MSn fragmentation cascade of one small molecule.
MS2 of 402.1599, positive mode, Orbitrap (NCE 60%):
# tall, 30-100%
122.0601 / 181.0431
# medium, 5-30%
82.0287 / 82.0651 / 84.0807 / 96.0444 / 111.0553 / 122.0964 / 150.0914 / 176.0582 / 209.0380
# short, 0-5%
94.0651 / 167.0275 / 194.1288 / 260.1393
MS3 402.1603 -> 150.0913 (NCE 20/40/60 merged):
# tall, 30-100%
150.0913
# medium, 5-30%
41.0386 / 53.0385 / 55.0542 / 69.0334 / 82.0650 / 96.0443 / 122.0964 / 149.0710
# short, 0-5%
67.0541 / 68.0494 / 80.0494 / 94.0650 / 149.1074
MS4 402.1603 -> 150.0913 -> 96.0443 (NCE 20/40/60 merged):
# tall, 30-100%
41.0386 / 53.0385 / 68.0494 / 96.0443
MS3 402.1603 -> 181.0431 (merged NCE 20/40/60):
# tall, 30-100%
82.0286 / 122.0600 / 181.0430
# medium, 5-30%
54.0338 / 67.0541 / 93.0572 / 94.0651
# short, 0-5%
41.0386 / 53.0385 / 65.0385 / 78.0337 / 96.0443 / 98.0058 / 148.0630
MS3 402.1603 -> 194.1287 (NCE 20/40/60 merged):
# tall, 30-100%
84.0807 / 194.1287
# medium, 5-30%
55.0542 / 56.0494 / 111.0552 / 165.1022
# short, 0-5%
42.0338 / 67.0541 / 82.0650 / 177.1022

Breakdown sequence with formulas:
C19H24N5O3S+ -(C10H12N4O2S)-> C9H12NO+ -(C4H6)-> C5H6NO+
C19H24N5O3S+ -(C11H15N3O2)-> C8H9N2OS+
C19H24N5O3S+ -(C9H8N2O2S)-> C10H16N3O+
ADDUCT	[M+H]+
FORMULA	C19H23N5O3S
SMILES	Cc1ccc(OCC2CCN(C(=O)CC3CSc4ncc(C)c(=O)n43)C2)nn1
